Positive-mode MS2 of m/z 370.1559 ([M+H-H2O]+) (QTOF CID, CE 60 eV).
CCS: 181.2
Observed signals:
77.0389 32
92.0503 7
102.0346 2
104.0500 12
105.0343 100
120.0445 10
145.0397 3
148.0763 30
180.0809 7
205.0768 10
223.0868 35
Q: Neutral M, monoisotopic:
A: 387.1583
Q: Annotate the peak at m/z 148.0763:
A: C9H10NO+
Q: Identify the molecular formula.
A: C23H21N3O3
Q: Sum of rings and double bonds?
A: 15
Q: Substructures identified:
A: amide, benzene ring
Q: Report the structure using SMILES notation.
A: O=C(NCCNC(=O)c1ccccc1NC(=O)c1ccccc1)c1ccccc1
